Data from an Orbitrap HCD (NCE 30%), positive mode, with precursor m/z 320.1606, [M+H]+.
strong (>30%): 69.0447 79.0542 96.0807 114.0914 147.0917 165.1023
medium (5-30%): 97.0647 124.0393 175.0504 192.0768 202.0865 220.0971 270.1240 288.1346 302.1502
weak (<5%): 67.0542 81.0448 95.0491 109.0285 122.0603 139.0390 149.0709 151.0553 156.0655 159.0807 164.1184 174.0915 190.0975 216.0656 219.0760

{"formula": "C16H21N3O4", "fragments": "165.1023 C9H13N2O+; 147.0917 C9H11N2+; 69.0447 C3H5N2+", "smiles": "COCc1ccoc1C(=O)NC1CC(Cn2cccn2)CC1O"}
